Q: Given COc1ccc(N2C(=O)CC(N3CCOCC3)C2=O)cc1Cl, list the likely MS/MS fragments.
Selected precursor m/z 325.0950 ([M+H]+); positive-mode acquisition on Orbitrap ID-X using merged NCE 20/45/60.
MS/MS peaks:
**above 30% of base peak** 114.0909 [C6H12NO+], 325.0952 [C15H18ClN2O4+]
**5-30%** 55.0176 [C3H3O+], 70.0648 [C4H8N+], 98.0596 [C5H8NO+], 126.0545 [C6H8NO2+], 140.0703 [C7H10NO2+], 156.0207 [C7H7ClNO+], 168.0209 [C8H7ClNO+], 196.0158 [C9H7ClNO2+], 297.1004 [C14H18ClN2O3+]
**below 5%** 72.0440 [C3H6NO+]
